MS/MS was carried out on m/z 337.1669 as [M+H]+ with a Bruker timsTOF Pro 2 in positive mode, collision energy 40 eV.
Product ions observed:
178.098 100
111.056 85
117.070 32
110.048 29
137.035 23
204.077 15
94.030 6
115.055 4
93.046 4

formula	C19H20N4O2
rdbe	12
smiles	N#CCCCOc1cccnc1NC(=O)NC1Cc2ccccc2C1
name	1-[3-(3-cyanopropoxy)pyridin-2-yl]-3-(2,3-dihydro-1H-inden-2-yl)urea
